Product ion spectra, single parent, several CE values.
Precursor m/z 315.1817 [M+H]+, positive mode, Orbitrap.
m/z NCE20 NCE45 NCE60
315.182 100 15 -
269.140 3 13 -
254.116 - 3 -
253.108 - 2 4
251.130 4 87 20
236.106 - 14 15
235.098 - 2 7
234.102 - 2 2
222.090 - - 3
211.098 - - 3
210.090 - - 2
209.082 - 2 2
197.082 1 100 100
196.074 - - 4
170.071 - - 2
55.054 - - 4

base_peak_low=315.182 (C17H23N4O2+); base_peak_high=197.082 (C11H9N4+)
Give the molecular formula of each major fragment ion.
269.140 C15H17N4O+, 251.130 C15H15N4+, 197.082 C11H9N4+
Which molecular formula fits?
C17H22N4O2
What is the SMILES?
CCOCc1nc2c(N)nc3ccccc3c2n1CC(C)(C)O
